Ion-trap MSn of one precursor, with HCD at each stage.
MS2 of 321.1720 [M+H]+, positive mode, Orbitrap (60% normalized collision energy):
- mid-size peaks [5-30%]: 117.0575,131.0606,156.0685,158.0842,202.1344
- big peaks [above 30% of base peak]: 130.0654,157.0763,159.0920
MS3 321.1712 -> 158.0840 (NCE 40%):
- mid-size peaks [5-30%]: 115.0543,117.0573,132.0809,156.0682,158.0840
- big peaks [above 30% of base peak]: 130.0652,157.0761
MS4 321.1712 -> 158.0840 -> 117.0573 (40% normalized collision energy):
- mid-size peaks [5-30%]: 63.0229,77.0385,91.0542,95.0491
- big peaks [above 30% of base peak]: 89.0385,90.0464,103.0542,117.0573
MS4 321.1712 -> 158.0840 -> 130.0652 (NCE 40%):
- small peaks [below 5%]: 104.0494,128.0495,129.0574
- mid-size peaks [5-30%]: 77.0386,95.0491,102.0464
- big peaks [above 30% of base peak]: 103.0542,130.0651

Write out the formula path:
C19H21N4O+ -(C9H11N2O)-> C10H10N2+ -(C2H3N)-> C8H7N+
C19H21N4O+ -(C9H11N2O)-> C10H10N2+ -(CH2N)-> C9H8N+
1. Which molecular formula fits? C19H20N4O
2. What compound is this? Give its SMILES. O=C(Nc1ccccc1)N1CCN(c2cccc3[nH]ccc23)CC1
3. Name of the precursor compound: iGOT1-01
